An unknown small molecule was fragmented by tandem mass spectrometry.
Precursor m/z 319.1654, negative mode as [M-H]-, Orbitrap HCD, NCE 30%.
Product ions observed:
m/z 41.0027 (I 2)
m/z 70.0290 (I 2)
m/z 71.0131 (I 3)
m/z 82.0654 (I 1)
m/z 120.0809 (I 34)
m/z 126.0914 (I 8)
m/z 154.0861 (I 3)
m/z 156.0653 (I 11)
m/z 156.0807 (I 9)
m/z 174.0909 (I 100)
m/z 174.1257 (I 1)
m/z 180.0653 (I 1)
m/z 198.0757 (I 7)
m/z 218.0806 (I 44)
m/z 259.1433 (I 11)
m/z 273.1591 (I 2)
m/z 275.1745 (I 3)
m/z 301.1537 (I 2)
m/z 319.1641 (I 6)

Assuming [M-H]-, what neutral mass results? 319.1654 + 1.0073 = 320.1727 Da.
At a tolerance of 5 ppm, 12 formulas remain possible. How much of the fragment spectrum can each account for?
C12H25ClN6O2 -0.2 ppm, 45%
C11H25N6O3P +0.3 ppm, 49%
C10H21FN8O3 +1.9 ppm, 94%
C15H26F2N2OS -2.2 ppm, 46%
C17H24N2O4 -2.9 ppm, 100%
Looks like C17H24N2O4 is the answer: fragments fit, -2.9 ppm, RDBE 7.
Can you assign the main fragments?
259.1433 C15H19N2O2-, loss of C2H4O2
218.0806 C12H12NO3-, loss of C5H11NO
174.0909 C11H12NO-, loss of C6H11NO3
156.0653 C7H10NO3-, loss of C10H13NO
120.0809 C8H10N-, loss of C9H13NO4
Pretty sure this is CCc1ccccc1NC(=O)CC(NCC1CCCO1)C(=O)O - formula checks out as C17H24N2O4.
